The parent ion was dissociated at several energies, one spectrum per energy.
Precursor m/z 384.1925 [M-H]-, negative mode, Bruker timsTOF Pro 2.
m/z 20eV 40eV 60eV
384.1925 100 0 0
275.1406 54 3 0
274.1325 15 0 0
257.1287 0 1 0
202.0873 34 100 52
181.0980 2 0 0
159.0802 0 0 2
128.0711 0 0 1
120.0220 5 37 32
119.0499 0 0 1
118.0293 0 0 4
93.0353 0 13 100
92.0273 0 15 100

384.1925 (C21H26N3O4-) dominates at low energy and 93.0353 (C6H5O-) at high energy.
1. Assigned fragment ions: 275.1406 C15H19N2O3-, 202.0873 C12H12NO2-, 93.0353 C6H5O-
2. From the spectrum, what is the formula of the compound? C21H27N3O4
3. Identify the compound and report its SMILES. CCNC(=O)C1(NC(=O)c2ccc(OCc3c(C)noc3C)cc2)CCCC1
